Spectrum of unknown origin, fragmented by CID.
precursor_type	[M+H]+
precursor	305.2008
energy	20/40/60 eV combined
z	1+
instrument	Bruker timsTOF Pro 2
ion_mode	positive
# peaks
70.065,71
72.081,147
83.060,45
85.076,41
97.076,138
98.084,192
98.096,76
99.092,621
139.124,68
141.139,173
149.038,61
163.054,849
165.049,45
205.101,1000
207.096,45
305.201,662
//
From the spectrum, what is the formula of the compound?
C13H28N4O2S
Structure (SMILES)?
CC(C)CN1CCN(S(=O)(=O)N2CCN(C)CC2)CC1
